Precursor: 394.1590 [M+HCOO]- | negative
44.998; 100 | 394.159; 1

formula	C18H21F2N3O2
precursor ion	C19H22F2N3O4-
smiles	c1c(C(=O)N2CC(C)(O)C2)c(-c2ccc(F)cc2F)nn1C(C)(C)C
instrument	Orbitrap ID-X
collision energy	15% (normalized)
